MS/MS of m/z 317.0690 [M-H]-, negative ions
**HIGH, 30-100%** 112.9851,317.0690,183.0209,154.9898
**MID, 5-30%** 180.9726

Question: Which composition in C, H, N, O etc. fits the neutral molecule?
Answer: C16H15ClN2O3
Question: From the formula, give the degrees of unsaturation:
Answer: 10
Question: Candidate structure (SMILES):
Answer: Cc1ccncc1NC(=O)Cc1cc(Cl)c2c(c1)OCCO2
Question: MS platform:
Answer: Orbitrap ID-X
Question: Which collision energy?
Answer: NCE 20%
